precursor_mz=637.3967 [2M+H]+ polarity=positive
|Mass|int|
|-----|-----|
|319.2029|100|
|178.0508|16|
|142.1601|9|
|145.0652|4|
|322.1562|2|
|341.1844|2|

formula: C18H26N2O3
precursor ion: C36H53N4O6+
smiles: CC(=O)Nc1ccc(O)c(C(=O)N2CCCC2CCC(C)C)c1
instrument: Bruker timsTOF Pro 2
collision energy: 20/40/60 eV combined
ccs: 251.5
